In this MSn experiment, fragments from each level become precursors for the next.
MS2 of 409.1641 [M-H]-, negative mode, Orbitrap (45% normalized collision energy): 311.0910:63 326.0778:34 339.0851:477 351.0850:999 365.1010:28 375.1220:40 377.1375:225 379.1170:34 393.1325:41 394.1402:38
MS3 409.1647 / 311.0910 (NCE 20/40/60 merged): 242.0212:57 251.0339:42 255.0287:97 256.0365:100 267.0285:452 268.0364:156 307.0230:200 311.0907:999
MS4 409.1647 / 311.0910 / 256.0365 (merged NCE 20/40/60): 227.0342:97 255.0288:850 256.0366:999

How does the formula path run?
C24H25O6-, minus C6H10O gives C18H15O5-, minus C4H7 gives C14H8O5-
So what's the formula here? C24H26O6. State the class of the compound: Benzopyrans / 1-benzopyrans. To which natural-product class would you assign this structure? Shikimates and Phenylpropanoids / Xanthones. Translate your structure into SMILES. COc1c(O)cc2c(=O)c3c(O)cc(O)c(CC=C(C)C)c3oc2c1CC=C(C)C. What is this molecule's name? Cratoxyarborenone E.
